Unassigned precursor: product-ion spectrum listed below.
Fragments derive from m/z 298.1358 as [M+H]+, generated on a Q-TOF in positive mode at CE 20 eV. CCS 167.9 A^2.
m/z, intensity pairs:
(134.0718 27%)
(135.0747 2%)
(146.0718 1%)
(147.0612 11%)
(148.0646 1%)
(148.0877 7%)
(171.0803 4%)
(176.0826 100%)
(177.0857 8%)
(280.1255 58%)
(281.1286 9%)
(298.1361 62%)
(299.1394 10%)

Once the [M+H]+ adduct is accounted for, M = 298.1358 - 1.0073 = 297.1285 Da.
The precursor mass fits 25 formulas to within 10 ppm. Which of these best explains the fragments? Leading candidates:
C17H16FN3O +2.6 ppm, 87%
C7H14F3N9O +4.0 ppm, 77%
C14H20FN3OS -8.7 ppm, 67%
Best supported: C17H16FN3O, mass error +2.6 ppm, RDBE 11.
Fragment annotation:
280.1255 C17H15FN3+, loss of water (H2O)
176.0826 C9H10N3O+, loss of C8H7F
147.0612 C10H8F+, loss of C7H9N3O
134.0718 C7H8N3+, loss of C10H9FO
Final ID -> c1c(F)cccc1C1CC(O)CN1c1nccc(C)c1C#N | C17H16FN3O
